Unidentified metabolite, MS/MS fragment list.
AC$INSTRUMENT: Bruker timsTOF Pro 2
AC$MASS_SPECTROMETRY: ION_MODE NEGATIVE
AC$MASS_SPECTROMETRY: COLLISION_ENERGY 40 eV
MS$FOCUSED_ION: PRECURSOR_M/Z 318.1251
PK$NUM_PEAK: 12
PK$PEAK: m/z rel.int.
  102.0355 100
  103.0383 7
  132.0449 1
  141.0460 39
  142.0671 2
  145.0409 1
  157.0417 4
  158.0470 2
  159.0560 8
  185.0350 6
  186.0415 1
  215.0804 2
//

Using [M-H]-, the arithmetic 318.1251 + 1.0073 gives 319.1324 Da for M.
Within 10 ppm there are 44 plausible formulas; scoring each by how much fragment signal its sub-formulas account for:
C19H17N3O2 +0.9 ppm, 100%
C12H17N9S -1.2 ppm, 96%
C16H18FN3O3 -2.6 ppm, 100%
C12H14FN9O +5.8 ppm, 100%
Equal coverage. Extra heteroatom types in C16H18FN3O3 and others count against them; C19H17N3O2 stands (+0.9 ppm, RDBE 13).
Fragment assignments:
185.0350 C10H5N2O2-, loss of C9H11N
159.0560 C9H7N2O-, loss of C10H9NO
157.0417 C9H5N2O-, loss of C10H11NO
141.0460 C9H5N2-, loss of C10H11NO2
102.0355 C7H4N-, loss of C12H12N2O2
Parts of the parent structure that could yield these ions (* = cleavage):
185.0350 *C(=O)CNC(=O)c1ccc(C#N)cc1
159.0560 *CNC(=O)c1ccc(C#N)cc1
157.0417 *CNC(=O)c1ccc(C#N)cc1
102.0355 *c1ccc(C#N)cc1
Output: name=2-[(4-cyanophenyl)formamido]-N-(1-phenylcyclopropyl)acetamide; formula=C19H17N3O2; smiles=N#Cc1ccc(C(=O)NCC(=O)NC2(c3ccccc3)CC2)cc1
